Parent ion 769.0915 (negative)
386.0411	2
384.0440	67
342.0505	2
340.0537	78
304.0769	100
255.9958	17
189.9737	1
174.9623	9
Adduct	[2M-H]-
Neutral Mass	385.0499
Formula	C15H16ClN3O5S
Fragments	174.9623 C6H4ClO2S-
Smiles	O=C(O)c1ccc(S(=O)(=O)Nc2ccn(C3CCOCC3)n2)cc1Cl
Instrument	Bruker timsTOF Pro 2
Collision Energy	40 eV
Ccs	248.7
